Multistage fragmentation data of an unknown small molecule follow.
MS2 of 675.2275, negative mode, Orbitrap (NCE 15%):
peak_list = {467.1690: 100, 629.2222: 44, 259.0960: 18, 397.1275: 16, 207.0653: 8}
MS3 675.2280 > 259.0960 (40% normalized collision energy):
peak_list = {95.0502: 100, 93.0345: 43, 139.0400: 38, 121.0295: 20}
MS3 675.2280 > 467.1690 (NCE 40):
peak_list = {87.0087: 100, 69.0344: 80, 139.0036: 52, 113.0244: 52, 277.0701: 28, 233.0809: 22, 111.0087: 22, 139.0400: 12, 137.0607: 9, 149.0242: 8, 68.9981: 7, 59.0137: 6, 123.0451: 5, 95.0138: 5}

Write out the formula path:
C33H39O15- -(C18H24O11)-> C15H15O4-
C33H39O15- -(C7H12O7)-> C26H27O8-
State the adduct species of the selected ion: [M+HCOO]-. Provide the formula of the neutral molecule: C32H38O13. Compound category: Prenol lipids / Terpene glycosides. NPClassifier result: Terpenoids; Monoterpenoids; Secoiridoid monoterpenoids. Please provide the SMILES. CC=C1C(OC2OC(CO)C(O)C(O)C2O)OC=C(C(=O)OCCc2ccc(O)cc2)C1CC(=O)OCCc1ccc(O)cc1.
